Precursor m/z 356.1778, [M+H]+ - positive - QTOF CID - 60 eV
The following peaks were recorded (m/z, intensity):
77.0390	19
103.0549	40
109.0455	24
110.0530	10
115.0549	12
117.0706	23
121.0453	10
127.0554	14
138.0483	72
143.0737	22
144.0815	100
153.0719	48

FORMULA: C20H22FN3O2
SMILES: COc1ccc(C(C)NC(=O)NCCc2c[nH]c3ccccc23)cc1F
NAME: 1-[1-(3-fluoro-4-methoxyphenyl)ethyl]-3-[2-(1H-indol-3-yl)ethyl]urea
